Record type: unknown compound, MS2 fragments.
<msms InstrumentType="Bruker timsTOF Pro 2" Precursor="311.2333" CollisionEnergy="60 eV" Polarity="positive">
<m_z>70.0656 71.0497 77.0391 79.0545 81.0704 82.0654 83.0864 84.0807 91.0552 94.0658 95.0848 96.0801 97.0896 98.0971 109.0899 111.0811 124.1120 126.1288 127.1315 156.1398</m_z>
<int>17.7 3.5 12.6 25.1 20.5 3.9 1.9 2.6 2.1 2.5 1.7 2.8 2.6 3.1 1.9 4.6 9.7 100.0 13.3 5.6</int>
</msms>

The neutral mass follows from [M+H]+ as 311.2333 - 1.0073 = 310.2260 Da.
Of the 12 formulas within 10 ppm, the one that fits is C17H30N2O3 (+1.2 ppm, RDBE 4).
Interpretation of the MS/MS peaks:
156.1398 C9H18NO+, loss of C8H13NO2
126.1288 C8H16N+, loss of C9H15NO3
124.1120 C8H14N+, loss of C9H17NO3
111.0811 C7H11O+, loss of C10H20N2O2
82.0654 C5H8N+, loss of C12H23NO3
81.0704 C6H9+, loss of C11H22N2O3
79.0545 C6H7+, loss of C11H24N2O3
71.0497 C4H7O+, loss of C13H24N2O2
70.0656 C4H8N+, loss of C13H23NO3
Bond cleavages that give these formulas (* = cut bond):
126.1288 *C(C)C1CCN(C)CC1
124.1120 *C(C)C1CCN(C)CC1
82.0654 *C1CCN(*)CC1
81.0704 *CCCCCC*
The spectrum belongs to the C17H30N2O3 compound CC(NC(=O)C1(C(=O)O)CCCCCC1)C1CCN(C)CC1.
Similar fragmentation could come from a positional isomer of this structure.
